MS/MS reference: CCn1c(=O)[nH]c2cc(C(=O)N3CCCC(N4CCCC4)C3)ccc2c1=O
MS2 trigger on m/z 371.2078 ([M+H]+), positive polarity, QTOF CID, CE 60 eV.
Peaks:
90.035 (44, C6H4N+), 105.046 (179, C6H5N2+), 106.030 (92, C6H4NO+), 118.030 (457), 133.041 (369, C7H5N2O+), 161.035 (589, C8H5N2O2+), 161.072 (495, C9H9N2O+), 175.050 (28, C9H7N2O2+), 189.032 (98), 189.067 (843, C10H9N2O2+), 207.077 (23), 217.062 (999, C11H9N2O3+)
